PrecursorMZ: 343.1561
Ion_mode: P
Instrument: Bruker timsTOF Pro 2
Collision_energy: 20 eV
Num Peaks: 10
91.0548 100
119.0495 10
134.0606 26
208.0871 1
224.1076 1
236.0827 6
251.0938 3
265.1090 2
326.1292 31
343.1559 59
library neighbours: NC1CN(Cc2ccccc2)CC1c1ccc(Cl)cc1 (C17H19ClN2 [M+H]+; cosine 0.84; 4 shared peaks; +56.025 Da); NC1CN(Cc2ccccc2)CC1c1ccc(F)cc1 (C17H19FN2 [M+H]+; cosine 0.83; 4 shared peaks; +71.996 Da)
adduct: [M+H]+
candidate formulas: C18H27FOS2 (+0.3 ppm), C21H18N4O (+2.2 ppm), C17H23FO6 (+2.8 ppm), C21H26S2 (+3.6 ppm), C19H28Cl2O (-8.5 ppm); 53 CHNOPSFCl formulas within 10 ppm
formula: C21H18N4O
precursor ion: C21H19N4O+
fragments: 326.1292 C21H16N3O+, 236.0827 C14H10N3O+, 134.0606 C8H8NO+, 119.0495 C8H7O+, 91.0548 C7H7+
smiles: c1(C#N)ccc(N(Cc2ccccc2)Cc2cccc(C(N)=O)c2)nc1
